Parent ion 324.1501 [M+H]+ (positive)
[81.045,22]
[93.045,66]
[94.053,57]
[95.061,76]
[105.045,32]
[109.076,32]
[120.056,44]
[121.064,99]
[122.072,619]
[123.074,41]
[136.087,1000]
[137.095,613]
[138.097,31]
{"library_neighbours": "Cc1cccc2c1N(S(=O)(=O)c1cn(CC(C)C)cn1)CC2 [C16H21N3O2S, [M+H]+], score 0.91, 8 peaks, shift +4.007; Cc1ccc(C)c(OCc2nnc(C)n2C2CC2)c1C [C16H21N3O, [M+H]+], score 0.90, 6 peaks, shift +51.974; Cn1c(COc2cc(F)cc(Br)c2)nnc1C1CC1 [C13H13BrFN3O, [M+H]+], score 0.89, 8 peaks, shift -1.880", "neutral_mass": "323.1416", "formula": "C14H21N5O2S", "rdbe": "7", "smiles": "C(C(C)C)n1cnc(S(=O)(=O)Nc2ccc(N(C)C)cn2)c1", "name": "N-[5-(dimethylamino)pyridin-2-yl]-1-(2-methylpropyl)-1H-imidazole-4-sulfonamide", "instrument": "Bruker timsTOF Pro 2", "collision_energy": "60 eV"}
